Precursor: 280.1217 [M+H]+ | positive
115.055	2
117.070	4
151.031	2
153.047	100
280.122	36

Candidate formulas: C10H19FN3O3P (-1.4 ppm), C14H18ClN3O (+2.1 ppm), C13H18N3O2P (+2.7 ppm), C9H18FN5O2S (-7.5 ppm); 24 CHNOPSFCl formulas within 10 ppm
Assigned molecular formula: C14H18ClN3O
What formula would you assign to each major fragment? 153.047 C9H10Cl+; 117.070 C9H9+
The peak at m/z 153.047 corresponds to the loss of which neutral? C5H9N3O
What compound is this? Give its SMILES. CCc1cccc(Cl)c1CNc1nnc(C(C)C)o1
Instrument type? Bruker timsTOF Pro 2
Energy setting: 20 eV
CCS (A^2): 164.0
